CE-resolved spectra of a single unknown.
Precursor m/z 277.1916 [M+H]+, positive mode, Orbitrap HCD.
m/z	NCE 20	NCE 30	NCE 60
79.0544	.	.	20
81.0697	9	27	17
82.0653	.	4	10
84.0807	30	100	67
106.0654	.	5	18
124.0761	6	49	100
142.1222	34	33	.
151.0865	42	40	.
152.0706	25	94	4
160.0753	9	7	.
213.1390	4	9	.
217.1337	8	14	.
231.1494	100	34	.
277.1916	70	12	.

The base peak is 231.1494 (C14H19N2O+) when the collision energy is low and 124.0761 (C7H10NO+) when it is high.
Question: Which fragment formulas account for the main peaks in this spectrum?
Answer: 231.1494 C14H19N2O+; 217.1337 C13H17N2O+; 152.0706 C8H10NO2+; 151.0865 C8H11N2O+; 142.1222 C8H16NO+; 124.0761 C7H10NO+; 106.0654 C7H8N+; 84.0807 C5H10N+
Question: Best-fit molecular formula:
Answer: C16H24N2O2
Question: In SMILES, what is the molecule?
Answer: CCOC1CCCCC1NC(=O)c1ncc(C)cc1C
